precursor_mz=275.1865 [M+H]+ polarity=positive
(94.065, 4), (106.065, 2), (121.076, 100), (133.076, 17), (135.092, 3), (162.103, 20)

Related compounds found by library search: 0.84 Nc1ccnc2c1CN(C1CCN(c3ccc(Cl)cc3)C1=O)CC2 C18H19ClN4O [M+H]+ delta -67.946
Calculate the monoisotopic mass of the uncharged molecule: 274.1794
Provide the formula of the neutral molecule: C15H22N4O
Formula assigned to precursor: C15H23N4O+
Degree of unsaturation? 7
Identified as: 2-(4-amino-5,6,7,8-tetrahydro-1,6-naphthyridin-6-yl)-N-(cyclobutylmethyl)acetamide
Top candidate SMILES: Nc1ccnc2c1CN(CC(=O)NCC1CCC1)CC2
Which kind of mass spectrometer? Orbitrap ID-X
Which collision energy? 45% (normalized)
